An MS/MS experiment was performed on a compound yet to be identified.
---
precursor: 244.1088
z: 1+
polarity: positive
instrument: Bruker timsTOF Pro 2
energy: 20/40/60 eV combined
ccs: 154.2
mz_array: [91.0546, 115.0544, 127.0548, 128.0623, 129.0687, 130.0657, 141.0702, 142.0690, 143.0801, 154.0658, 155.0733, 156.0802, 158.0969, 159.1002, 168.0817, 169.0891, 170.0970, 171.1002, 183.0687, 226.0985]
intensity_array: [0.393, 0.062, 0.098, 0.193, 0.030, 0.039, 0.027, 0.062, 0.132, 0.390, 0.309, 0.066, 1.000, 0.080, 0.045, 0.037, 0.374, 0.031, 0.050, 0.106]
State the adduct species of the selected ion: [M+H]+. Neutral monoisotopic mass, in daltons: 243.1008. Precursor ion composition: C13H14N3O2+. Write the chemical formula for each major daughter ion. 226.0985 C13H12N3O+; 91.0546 C7H7+. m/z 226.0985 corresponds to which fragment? C13H12N3O+. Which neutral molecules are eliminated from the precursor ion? H2O (water) to 226.0985. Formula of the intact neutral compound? C13H13N3O2. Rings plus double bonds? 9. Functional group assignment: carboxylic acid, benzene ring. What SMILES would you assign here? Cc1ccc(-n2nnc(C(=O)O)c2C2CC2)cc1. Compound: 5-cyclopropyl-1-(4-methylphenyl)-1H-1,2,3-triazole-4-carboxylic acid.
